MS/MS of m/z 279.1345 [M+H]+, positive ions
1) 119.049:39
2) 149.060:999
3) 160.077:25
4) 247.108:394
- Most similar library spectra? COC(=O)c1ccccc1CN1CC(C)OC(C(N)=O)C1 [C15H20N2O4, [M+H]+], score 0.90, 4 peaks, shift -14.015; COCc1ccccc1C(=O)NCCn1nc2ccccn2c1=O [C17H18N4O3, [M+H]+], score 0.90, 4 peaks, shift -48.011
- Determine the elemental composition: C14H18N2O4
- Which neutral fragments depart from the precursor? CH4O (methanol) to 247.108
- List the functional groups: amide; methoxy; benzene ring; morpholine
- Give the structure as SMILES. COCc1ccccc1C(=O)N1CCOC(C(N)=O)C1
- Instrument: Bruker timsTOF Pro 2
- Energy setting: 20 eV
- Collision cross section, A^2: 155.5
